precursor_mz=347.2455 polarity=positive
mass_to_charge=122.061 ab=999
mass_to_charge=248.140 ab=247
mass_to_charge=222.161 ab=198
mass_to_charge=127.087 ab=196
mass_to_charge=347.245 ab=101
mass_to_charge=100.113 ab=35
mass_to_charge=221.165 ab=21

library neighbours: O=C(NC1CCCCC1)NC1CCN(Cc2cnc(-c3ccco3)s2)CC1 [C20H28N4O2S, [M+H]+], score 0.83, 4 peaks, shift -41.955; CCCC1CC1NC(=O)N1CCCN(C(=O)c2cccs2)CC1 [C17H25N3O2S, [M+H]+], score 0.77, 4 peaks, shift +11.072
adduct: [M+H]+
neutral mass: 346.2369
formula: C19H30N4O2
smiles: Cc1ccc(C(=O)N2CCC(NC(=O)NC3CCCCC3)CC2)n1C
instrument: Bruker timsTOF Pro 2
collision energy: 20 eV
ccs: 277.4
